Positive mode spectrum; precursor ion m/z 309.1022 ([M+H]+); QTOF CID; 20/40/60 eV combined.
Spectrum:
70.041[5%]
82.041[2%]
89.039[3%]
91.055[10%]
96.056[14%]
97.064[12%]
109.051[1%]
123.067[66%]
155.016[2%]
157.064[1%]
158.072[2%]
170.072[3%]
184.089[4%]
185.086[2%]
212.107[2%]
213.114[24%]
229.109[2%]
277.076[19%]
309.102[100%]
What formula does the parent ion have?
C13H17N4O3S+
Fragment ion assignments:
277.076 C12H13N4O2S+; 123.067 C5H7N4+; 96.056 C4H6N3+
How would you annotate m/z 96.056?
C4H6N3+
Fingerprint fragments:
91.055 = benzyl/tropylium
Formula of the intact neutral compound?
C13H16N4O3S
What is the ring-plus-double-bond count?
8
Groups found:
methoxy; sulfonamide; benzene ring
In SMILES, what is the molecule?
C(OC)c1cccc(S(=O)(=O)N2CCn3cnnc3C2)c1
Structure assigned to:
7-[3-(methoxymethyl)benzenesulfonyl]-5H,6H,7H,8H-[1,2,4]triazolo[4,3-a]pyrazine
